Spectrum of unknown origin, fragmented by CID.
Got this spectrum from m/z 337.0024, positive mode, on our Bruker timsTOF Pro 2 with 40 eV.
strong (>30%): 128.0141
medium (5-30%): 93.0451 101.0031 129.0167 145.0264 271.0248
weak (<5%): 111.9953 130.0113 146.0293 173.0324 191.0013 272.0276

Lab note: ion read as [M+H]+, so M = 337.0024 - 1.0073 = 335.9951 Da.
Taking C12H8ClF3N2O2S from the 114 candidates at 10 ppm (+1.2 ppm error, RDBE 8).
Fragment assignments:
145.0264 C7H4F3+, loss of C5H5ClN2O2S
93.0451 C5H5N2+, loss of C7H4ClF3O2S
Top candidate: N-(3-chloropyridin-2-yl)-3-(trifluoromethyl)benzene-1-sulfonamide, C12H8ClF3N2O2S, SMILES O=S(=O)(Nc1ncccc1Cl)c1cccc(C(F)(F)F)c1
